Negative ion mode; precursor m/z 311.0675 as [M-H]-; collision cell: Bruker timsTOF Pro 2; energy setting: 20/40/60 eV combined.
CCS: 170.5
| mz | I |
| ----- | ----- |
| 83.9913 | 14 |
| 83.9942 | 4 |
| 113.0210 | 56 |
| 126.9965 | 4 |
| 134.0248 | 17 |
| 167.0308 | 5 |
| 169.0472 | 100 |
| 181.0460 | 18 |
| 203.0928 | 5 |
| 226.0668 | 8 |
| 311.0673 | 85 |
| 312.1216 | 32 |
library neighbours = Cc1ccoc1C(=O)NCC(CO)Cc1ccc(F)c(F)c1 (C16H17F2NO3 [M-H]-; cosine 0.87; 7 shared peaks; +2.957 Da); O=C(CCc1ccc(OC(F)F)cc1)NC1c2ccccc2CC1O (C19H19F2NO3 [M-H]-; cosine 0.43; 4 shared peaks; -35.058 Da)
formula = C14H14F2N2O2S
fragments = 169.0472 C9H7F2O-, 126.9965 C4H3N2OS-, 113.0210 C6H3F2-, 83.9913 C3H2NS-
smiles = O=C(NCC(CO)Cc1ccc(F)c(F)c1)c1cscn1
